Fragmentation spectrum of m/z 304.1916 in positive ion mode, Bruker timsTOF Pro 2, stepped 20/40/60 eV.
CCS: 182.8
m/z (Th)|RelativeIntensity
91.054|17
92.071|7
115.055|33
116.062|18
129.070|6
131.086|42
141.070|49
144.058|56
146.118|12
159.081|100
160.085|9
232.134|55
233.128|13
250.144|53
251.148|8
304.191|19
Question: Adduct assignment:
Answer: [M+H]+
Question: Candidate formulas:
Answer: C15H26FNO4 (-0.9 ppm), C18H25NO3 (+2.9 ppm), C13H23F2N5O (-9.0 ppm); 12 CHNOPSFCl formulas within 10 ppm
Question: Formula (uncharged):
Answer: C18H25NO3
Question: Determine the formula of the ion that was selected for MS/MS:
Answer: C18H26NO3+
Question: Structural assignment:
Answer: Cc1cccc(C2CC2C(=O)NCC(O)COCC2CC2)c1
